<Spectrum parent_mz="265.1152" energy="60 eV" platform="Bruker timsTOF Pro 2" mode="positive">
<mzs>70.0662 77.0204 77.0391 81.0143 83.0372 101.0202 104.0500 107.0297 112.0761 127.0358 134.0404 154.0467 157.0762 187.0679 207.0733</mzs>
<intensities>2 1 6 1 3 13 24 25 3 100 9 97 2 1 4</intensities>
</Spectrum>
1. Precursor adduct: [M+H]+
2. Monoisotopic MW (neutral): 264.1074
3. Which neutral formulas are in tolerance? C9H20N4OS2 (+0.3 ppm), C14H14F2N2O (+1.9 ppm), C11H21ClN2OS (+6.1 ppm); 19 CHNOPSFCl formulas within 10 ppm
4. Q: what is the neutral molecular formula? C14H14F2N2O
5. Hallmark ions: 77.0391 = phenyl
6. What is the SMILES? CCCc1cc(=O)[nH]c(-c2ccc(C(F)F)cc2)n1
